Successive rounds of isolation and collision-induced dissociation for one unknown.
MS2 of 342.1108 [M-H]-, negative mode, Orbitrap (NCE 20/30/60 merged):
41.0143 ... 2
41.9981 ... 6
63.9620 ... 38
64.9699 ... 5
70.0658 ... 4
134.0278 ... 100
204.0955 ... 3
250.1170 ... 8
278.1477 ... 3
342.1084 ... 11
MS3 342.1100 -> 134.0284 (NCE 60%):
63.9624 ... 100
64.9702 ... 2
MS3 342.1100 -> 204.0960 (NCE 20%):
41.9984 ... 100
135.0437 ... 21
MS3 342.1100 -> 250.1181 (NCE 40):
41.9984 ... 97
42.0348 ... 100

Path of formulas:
C12H19F3N3O3S- -(C8H11F3N2O)-> C4H8NO2S-
C12H19F3N3O3S- -(C4H7FO2S)-> C8H12F2N3O-
C12H19F3N3O3S- -(C2H4O2S)-> C10H15F3N3O-
Formula: C12H20F3N3O3S
Smiles: C1CS(=O)(=O)CCN1C(=O)NCC1CCN(CC(F)(F)F)C1
